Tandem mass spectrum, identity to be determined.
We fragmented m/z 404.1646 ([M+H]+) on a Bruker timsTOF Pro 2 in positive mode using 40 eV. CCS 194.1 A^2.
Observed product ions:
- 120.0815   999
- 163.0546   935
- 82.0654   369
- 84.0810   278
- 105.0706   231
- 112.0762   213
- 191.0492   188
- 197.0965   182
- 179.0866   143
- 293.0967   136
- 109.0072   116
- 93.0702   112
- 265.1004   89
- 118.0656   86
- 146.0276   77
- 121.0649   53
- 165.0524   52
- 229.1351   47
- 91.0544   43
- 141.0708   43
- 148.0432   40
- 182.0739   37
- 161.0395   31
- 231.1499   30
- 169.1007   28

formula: C20H25N3O4S
smiles: NS(=O)(=O)N1CCC(C(=O)NCc2ccccc2COc2ccccc2)CC1
